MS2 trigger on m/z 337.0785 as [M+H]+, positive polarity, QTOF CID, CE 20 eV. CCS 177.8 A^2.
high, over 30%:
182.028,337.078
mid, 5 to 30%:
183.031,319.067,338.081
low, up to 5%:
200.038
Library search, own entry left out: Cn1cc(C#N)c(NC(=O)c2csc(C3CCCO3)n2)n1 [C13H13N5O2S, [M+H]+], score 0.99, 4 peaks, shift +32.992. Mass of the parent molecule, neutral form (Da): 336.0699. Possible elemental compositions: C16H17ClN2O2S (+3.9 ppm), C14H16F3O4P (-7.8 ppm), C10H22ClO8P (-8.5 ppm); 110 CHNOPSFCl formulas within 10 ppm. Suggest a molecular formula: C16H17ClN2O2S. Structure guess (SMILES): Cc1cc(Cl)cc(C)c1NC(=O)c1csc(C2CCCO2)n1.
